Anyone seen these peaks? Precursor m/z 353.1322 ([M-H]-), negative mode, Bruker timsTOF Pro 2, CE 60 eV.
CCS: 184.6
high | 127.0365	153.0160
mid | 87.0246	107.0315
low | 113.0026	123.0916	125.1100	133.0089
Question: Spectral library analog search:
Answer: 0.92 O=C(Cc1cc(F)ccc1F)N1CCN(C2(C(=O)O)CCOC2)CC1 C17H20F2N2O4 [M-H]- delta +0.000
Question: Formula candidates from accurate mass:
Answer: C17H20F2N2O4 (+1.0 ppm), C20H22N2O2S (-2.0 ppm), C14H27ClN2O4S (+4.2 ppm), C14H28Cl2N4S (-4.8 ppm), C16H23F4O2P (+6.5 ppm); 78 CHNOPSFCl formulas within 10 ppm
Question: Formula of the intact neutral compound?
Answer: C17H20F2N2O4
Question: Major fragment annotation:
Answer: 153.0160 C8H3F2O-, 133.0089 C8H2FO-, 127.0365 C7H5F2-, 87.0246 C7H3-
Question: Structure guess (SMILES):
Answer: O=C(Cc1ccc(F)c(F)c1)N1CCN(C2(C(=O)O)CCOC2)CC1
